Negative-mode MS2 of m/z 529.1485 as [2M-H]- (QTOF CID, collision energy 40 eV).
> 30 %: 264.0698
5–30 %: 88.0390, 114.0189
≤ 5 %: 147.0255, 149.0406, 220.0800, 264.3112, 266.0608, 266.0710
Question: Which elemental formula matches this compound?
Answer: C13H15NO3S
Question: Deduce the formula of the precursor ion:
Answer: C26H29N2O6S2-
Question: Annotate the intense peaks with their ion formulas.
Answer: 264.0698 C13H14NO3S-, 114.0189 C4H4NO3-, 88.0390 C3H6NO2-
Question: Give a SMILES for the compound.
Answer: CC(NC(=O)C1SCCc2ccccc21)C(=O)O
